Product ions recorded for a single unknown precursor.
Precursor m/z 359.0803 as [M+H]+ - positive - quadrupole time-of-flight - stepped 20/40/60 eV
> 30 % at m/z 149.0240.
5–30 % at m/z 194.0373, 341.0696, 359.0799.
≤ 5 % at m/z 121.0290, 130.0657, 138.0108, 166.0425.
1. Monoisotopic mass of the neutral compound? 358.0720
2. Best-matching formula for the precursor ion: C18H16ClN2O4+
3. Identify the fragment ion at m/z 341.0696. C18H14ClN2O3+
4. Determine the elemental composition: C18H15ClN2O4
5. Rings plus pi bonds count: 12
6. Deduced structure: C1(NC(=O)c2cccc3c2OCO3)CCN(c2ccc(Cl)cc2)C1=O
